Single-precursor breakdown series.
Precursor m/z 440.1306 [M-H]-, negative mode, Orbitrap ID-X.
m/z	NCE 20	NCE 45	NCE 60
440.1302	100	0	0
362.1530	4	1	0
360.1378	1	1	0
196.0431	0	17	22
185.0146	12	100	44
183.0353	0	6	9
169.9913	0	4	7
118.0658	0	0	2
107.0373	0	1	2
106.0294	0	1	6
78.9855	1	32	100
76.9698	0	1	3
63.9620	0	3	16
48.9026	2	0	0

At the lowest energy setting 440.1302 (C19H26N3O5S2-) is the base peak; at the highest, 78.9855 (CH3O2S-) is.
Fragment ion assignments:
196.0431 C9H10NO2S-, 185.0146 C7H7NO3S-, 78.9855 CH3O2S-, 63.9620 O2S-
Neutral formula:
C19H27N3O5S2
Can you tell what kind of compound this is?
Benzenoids > Benzene and substituted derivatives > Sulfanilides
Proposed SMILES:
CN(CCOc1ccc(NS(C)(=O)=O)cc1)CCc1ccc(NS(C)(=O)=O)cc1
Which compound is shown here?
Dofetilide
